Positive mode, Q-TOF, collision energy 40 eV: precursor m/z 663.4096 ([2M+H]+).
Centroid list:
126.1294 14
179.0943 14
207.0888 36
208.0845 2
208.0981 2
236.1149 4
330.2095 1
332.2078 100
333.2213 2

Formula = C17H25N5O2
Precursor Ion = C34H51N10O4+
Groups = amide, lactam
Smiles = CC1CCC(N2CC(C(=O)Nc3nncn3C3CC3)CC2=O)CC1
